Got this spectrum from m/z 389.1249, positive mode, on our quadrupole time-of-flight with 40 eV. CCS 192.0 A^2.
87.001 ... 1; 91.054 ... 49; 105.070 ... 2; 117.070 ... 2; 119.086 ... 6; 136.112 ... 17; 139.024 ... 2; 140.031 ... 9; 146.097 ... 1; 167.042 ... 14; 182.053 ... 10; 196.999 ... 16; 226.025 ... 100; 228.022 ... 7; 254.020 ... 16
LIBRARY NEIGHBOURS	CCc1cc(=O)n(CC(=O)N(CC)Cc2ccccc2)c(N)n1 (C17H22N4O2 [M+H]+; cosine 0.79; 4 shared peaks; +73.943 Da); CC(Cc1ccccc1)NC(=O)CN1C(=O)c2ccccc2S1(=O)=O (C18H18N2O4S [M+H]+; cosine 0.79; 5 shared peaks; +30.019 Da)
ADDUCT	[M+H]+
FORMULA	C19H18F2N4OS
FRAGMENTS	226.025 C9H6F2N3S+; 136.112 C9H14N+; 91.054 C7H7+
GROUPS	amide, thioether, benzene ring, aryl fluoride
SMILES	Fc1cc(F)cc(-c2nc(SCC(=O)NCCCc3ccccc3)n[nH]2)c1
